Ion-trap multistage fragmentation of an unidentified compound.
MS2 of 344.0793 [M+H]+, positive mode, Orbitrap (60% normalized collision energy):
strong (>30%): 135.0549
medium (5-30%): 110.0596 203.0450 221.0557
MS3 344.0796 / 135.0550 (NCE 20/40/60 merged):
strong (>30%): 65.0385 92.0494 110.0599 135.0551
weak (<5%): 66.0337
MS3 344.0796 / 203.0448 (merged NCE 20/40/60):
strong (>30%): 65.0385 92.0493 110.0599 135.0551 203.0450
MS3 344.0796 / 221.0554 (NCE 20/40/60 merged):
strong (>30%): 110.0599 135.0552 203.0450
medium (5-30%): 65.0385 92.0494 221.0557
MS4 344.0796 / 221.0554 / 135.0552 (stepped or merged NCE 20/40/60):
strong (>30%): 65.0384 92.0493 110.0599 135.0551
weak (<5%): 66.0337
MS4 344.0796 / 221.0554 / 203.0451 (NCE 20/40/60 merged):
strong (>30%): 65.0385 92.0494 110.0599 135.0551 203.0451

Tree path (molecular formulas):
C17H15ClN3O3+, minus C10H8ClNO2 gives C7H7N2O+
C17H15ClN3O3+, minus C7H8ClN gives C10H7N2O3+
Best-fit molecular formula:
C17H14ClN3O3
What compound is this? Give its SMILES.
Cc1ccn2c(=O)c(C(=O)NCc3ccccc3Cl)c(O)nc2c1
